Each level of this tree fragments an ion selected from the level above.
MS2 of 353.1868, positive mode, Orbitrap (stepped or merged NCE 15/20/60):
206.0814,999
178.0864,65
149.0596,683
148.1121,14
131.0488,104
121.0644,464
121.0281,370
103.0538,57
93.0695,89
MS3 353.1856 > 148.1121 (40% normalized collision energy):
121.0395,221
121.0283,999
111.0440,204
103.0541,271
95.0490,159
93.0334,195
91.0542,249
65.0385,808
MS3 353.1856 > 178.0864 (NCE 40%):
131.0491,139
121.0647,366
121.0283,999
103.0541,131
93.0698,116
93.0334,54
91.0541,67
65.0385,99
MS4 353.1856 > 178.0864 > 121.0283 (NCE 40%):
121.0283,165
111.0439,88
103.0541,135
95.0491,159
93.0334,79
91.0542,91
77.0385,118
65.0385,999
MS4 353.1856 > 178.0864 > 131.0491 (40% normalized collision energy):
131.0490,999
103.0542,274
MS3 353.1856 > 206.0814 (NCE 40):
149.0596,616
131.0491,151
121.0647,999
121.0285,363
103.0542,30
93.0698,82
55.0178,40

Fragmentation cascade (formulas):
C21H25N2O3+ -(C11H11NO3)-> C10H14N+
C21H25N2O3+ -(C11H13NO)-> C10H12NO2+ -(C3H7N)-> C7H5O2+
C21H25N2O3+ -(C11H13NO)-> C10H12NO2+ -(CH5NO)-> C9H7O+
C21H25N2O3+ -(C10H13N)-> C11H12NO3+
Precursor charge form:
[M+H]+
Molecular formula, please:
C21H24N2O3
Structure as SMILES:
CCOc1ccccc1C(=O)NCC(=O)NC1CC(c2ccccc2)C1
